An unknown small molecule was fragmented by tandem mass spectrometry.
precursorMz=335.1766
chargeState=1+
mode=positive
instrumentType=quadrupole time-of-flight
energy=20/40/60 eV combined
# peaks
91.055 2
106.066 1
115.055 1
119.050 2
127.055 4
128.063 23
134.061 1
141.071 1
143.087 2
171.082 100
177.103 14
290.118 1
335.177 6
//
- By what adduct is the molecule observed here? [M+H]+
- What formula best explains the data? C21H22N2O2
- Putative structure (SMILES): Cc1ccc(-c2ccc(CNc3cccc(C(=O)N(C)C)c3)o2)cc1
